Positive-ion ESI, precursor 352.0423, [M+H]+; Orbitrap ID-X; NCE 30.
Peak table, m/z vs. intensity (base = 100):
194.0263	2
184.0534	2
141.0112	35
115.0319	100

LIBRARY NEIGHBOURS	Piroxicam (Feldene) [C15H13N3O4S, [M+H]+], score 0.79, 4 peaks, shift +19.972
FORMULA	C14H13N3O4S2
FRAGMENTS	141.0112 C5H5N2OS+, 115.0319 C4H7N2S+
SMILES	Cc1cnc(NC(=O)C2=C(O)c3ccccc3S(=O)(=O)N2C)s1
NAME	meloxicam
